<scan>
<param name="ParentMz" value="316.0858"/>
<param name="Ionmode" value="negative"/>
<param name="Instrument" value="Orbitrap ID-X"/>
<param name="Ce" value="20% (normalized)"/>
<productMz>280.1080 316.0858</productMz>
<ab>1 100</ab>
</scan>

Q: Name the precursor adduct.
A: [M-H]-
Q: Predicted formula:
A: C16H16ClN3O2
Q: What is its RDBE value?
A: 10
Q: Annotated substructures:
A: amide, benzene ring, pyridine, aryl chloride
Q: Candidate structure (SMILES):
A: CCCC(=O)Nc1ccc(Cl)c(NC(=O)c2ccncc2)c1
Q: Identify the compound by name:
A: N-[5-(butyrylamino)-2-chlorophenyl]isonicotinamide
